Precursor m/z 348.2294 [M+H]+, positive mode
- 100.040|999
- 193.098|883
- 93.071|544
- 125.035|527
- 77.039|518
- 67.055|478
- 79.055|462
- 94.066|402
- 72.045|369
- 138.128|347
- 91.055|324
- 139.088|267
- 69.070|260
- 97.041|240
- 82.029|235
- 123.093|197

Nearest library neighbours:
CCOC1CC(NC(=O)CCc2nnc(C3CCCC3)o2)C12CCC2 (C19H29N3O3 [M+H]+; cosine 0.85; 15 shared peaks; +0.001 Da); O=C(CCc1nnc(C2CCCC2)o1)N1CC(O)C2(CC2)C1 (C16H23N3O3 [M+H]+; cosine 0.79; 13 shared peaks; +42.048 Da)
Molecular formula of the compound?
C19H29N3O3
Suggested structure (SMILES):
c1(CCC(=O)N2CCC3(O)CCCCC3C2)nnc(C2CCCC2)o1
Which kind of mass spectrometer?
Bruker timsTOF Pro 2
Which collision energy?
60 eV
Collision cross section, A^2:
192.5
